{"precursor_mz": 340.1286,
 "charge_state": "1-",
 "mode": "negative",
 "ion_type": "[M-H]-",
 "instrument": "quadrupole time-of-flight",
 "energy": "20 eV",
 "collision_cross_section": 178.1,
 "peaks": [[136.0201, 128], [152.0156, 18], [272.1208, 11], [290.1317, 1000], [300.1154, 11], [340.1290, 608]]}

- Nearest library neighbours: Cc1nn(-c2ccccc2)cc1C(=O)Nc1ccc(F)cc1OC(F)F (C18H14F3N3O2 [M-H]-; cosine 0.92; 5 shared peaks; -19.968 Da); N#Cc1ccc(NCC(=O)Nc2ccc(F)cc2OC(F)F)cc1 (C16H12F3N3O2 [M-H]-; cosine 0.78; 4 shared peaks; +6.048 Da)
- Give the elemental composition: C16H18F3N3O2
- Give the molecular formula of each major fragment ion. 290.1317 C15H17FN3O2-; 136.0201 C7H3FNO-
- Molecular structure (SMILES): CCn1nc(C(C)C)cc1C(=O)Nc1ccc(F)cc1OC(F)F
